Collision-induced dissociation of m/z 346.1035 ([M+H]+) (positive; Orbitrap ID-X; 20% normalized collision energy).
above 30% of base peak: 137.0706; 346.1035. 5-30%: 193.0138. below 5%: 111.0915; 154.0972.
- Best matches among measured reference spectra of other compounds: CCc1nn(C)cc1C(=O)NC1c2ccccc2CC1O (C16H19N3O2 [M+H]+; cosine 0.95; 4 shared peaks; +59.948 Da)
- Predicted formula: C17H19N3OS2
- Notes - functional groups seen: amide; thiophene; pyrazole
- Give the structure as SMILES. Cc1nn(C)c(C)c1C(=O)NCCc1ccc(-c2cccs2)s1
- What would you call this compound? N-(2-{[2,2'-bithiophene]-5-yl}ethyl)-1,3,5-trimethyl-1H-pyrazole-4-carboxamide
